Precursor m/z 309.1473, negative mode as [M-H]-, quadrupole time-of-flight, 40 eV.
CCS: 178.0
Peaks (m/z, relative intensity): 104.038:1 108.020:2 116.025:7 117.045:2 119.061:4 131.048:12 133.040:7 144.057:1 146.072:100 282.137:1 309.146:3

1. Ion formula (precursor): C16H17N6O-
2. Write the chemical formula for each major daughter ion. 146.072 C8H8N3-, 133.040 C7H5N2O-, 119.061 C7H7N2-, 116.025 C6H2N3-
3. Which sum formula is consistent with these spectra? C16H18N6O
4. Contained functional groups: amide, pyridine, pyrazole
5. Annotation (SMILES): c1cnn(CC2CC2)c1NC(=O)c1cc(C)nc2c1cnn2C
6. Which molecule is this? N-[1-(cyclopropylmethyl)-1H-pyrazol-5-yl]-1,6-dimethyl-1H-pyrazolo[3,4-b]pyridine-4-carboxamide
